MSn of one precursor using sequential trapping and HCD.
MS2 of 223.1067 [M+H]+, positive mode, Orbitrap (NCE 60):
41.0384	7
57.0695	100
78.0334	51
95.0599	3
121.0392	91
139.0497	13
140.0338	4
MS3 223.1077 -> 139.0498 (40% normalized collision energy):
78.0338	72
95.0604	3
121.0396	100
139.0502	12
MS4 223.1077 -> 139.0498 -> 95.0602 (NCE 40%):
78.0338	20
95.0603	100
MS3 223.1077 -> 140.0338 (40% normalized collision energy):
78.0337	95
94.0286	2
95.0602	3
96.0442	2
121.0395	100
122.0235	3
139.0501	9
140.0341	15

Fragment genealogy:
C11H15N2O3+ -(C5H8O)-> C6H7N2O2+ -(CO2)-> C5H7N2+
Question: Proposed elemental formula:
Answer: C11H14N2O3
Question: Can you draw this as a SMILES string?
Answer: CC(C)(C)C(=O)Nc1ccncc1C(=O)O
